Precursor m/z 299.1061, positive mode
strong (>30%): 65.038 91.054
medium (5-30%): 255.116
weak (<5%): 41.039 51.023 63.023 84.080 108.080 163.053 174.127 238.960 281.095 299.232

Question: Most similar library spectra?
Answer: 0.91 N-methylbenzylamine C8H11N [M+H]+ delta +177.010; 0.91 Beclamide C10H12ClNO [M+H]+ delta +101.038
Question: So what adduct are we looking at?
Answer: [M+H]+
Question: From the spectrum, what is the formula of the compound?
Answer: C13H18N2O4S
Question: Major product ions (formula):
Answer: 255.116 C12H19N2O2S+, 91.054 C7H7+, 65.038 C5H5+, 63.023 C5H3+, 51.023 C4H3+
Question: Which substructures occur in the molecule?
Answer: sulfonamide, carbamate, benzene ring, piperidine
Question: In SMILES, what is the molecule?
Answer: NS(=O)(=O)C1CCCN(C(=O)OCc2ccccc2)C1
Question: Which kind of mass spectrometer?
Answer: Orbitrap ID-X, MSn scans merged into one pseudo-MS2
Question: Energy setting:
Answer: merged NCE 15/20/40/60
